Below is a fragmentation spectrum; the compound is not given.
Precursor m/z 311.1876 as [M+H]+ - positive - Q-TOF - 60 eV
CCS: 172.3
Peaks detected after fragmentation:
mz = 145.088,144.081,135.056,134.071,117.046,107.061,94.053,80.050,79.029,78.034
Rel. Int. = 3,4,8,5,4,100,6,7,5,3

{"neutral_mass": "310.1794", "formula": "C18H22N4O", "groups": "amide, aniline nitrogen, benzene ring, pyrimidine", "smiles": "CC1CN(C)c2ccccc2CN1C(=O)CCc1ncccn1", "name": "1-(1,3-dimethyl-2,3,4,5-tetrahydro-1H-1,4-benzodiazepin-4-yl)-3-(pyrimidin-2-yl)propan-1-one"}
